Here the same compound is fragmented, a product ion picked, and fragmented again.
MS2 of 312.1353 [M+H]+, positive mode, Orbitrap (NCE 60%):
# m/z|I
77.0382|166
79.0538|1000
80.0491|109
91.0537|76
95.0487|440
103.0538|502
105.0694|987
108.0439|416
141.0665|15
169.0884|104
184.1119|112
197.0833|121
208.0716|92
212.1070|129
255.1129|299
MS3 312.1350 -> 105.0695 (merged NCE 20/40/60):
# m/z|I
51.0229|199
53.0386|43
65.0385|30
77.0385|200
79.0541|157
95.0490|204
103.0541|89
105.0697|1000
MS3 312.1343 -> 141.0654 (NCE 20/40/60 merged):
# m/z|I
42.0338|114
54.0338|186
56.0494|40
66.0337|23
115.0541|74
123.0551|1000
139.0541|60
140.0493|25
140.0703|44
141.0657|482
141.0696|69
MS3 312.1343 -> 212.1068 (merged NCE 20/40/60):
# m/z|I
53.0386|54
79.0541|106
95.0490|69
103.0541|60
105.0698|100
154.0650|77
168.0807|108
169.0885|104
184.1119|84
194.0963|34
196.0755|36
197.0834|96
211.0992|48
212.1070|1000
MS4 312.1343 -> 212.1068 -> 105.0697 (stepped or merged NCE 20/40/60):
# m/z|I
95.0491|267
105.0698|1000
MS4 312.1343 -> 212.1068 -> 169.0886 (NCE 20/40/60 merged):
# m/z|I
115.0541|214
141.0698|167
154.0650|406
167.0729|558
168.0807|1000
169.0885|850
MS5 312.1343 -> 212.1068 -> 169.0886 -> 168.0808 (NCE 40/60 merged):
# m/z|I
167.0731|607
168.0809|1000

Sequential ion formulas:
C17H18N3O3+ -(C9H9N3O3)-> C8H9+
C17H18N3O3+ -(C3H4N2O2)-> C14H14NO+ -(C6H5NO)-> C8H9+
C17H18N3O3+ -(C3H4N2O2)-> C14H14NO+ -(C2H3O)-> C12H11N+ -(H)-> C12H10N+
- Identify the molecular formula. C17H17N3O3
- Structure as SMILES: Cc1ccc(C)c(Oc2ccc(CN3C(=O)CNC3=O)cn2)c1
